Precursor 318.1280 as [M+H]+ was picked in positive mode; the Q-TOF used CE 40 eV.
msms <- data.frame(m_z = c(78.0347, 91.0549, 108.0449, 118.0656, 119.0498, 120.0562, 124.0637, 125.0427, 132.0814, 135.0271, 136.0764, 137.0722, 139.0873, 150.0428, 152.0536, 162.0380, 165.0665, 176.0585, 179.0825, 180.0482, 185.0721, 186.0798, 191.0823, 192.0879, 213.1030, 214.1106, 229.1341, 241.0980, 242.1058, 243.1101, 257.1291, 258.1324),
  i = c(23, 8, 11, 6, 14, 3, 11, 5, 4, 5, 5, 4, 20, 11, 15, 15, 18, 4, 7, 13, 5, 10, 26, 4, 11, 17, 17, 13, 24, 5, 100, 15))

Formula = C16H19N3O2S
Smiles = COc1cccnc1N(C)C(=O)c1scnc1C1CCCC1
